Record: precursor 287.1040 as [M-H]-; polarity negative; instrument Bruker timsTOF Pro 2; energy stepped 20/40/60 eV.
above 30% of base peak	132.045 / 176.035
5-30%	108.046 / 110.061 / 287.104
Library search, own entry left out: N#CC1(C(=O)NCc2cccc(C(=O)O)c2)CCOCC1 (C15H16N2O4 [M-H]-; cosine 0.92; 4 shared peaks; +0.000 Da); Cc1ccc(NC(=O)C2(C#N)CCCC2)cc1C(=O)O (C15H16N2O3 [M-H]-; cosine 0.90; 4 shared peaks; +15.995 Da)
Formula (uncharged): C15H16N2O4
Fragment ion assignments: 176.035 C9H6NO3-; 132.045 C8H6NO-; 110.061 C6H8NO-; 108.046 C6H6NO-
Can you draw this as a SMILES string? Cc1ccc(NC(=O)C2(C#N)CCOCC2)cc1C(=O)O
